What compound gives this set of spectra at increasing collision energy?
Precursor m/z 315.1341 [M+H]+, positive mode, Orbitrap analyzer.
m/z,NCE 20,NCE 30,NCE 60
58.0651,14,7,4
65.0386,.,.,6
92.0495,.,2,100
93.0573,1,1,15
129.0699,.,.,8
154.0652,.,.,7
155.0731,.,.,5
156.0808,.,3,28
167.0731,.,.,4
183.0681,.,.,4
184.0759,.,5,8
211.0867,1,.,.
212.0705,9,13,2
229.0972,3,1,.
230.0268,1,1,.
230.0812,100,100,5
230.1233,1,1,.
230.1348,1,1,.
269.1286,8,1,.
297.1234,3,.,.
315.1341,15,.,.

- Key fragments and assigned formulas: 212.0705 C13H10NO2+, 156.0808 C11H10N+, 93.0573 C6H7N+, 92.0495 C6H6N+, 58.0651 C3H8N+
- MolecularFormula: C17H18N2O4
- Output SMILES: CC(C)(NC(=O)c1cccc(OCc2cccnc2)c1)C(=O)O
